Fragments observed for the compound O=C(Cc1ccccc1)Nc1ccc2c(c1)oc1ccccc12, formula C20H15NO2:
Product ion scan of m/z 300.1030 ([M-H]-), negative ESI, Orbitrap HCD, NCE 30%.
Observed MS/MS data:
91.0549   100 [C7H7-] / 111.0250   8 / 117.0341   5 [C8H5O-] / 182.0607   16 [C12H8NO-] / 300.1028   32 [C20H14NO2-]
